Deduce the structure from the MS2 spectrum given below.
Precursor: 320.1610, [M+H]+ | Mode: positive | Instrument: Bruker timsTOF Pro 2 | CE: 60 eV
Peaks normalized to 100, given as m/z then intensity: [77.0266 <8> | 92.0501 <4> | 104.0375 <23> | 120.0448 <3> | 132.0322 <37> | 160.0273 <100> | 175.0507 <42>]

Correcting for [M+H]+, the parent compound comes out at 320.1610 - 1.0073 = 319.1537 Da.
We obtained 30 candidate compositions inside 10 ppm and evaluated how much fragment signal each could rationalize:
C16H21N3O4 +1.6 ppm, 100%
C10H22N7O3P +4.9 ppm, 63%
C14H18FN7O -6.2 ppm, 35%
C9H18FN9O3 +6.5 ppm, 81%
C11H19F2N7O2 -9.7 ppm, 81%
Taking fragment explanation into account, C16H21N3O4 ranks highest (+1.6 ppm; RDBE 8).
Main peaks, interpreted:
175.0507 C9H7N2O2+, loss of C7H15NO2
160.0273 C8H4N2O2+, loss of C8H18NO2
132.0322 C7H4N2O+, loss of C9H18NO3
120.0448 C7H6NO+, loss of C9H16N2O3
104.0375 C6H4N2+, loss of C10H18NO4
92.0501 C6H6N+, loss of C10H16N2O4
77.0266 C5H3N+, loss of C11H19N2O4
Likely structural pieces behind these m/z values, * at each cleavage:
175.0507 *C(=O)c1cnn2cccc(OC)c12
160.0273 *Oc1cccn2ncc(C(*)=O)c12
132.0322 *Oc1cccn2ncc(*)c12
All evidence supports C16H21N3O4 with the connectivity COc1cccn2ncc(C(=O)NCCC3(O)CCCOC3)c12.
